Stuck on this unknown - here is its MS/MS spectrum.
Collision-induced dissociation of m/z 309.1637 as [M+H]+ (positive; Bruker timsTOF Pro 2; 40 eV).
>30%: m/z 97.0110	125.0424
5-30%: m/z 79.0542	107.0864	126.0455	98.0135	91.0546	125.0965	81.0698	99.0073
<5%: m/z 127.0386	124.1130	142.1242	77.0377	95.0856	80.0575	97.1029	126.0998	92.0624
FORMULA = C16H24N2O2S
SMILES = CCC(NC(=O)NC1CCCC2OCCC12)c1cccs1
NAME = 3-(octahydro-1-benzofuran-4-yl)-1-[1-(thiophen-2-yl)propyl]urea
